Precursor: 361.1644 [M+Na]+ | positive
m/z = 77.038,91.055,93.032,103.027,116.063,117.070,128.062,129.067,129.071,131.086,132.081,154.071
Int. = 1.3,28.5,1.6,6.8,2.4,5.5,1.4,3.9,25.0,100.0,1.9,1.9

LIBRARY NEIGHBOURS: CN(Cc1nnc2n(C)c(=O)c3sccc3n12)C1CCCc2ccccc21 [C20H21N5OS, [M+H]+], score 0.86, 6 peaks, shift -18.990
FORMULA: C19H22N4O2
DIAGNOSTIC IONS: 91.055 = benzyl/tropylium
SMILES: CC(C)c1ccc2c(c1)C(NC(=O)c1nccnc1C(N)=O)CCC2
NAME: N2-[(1R)-7-(propan-2-yl)-1,2,3,4-tetrahydronaphthalen-1-yl]pyrazine-2,3-dicarboxamide
INSTRUMENT: Bruker timsTOF Pro 2
COLLISION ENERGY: 60 eV
CCS: 180.9
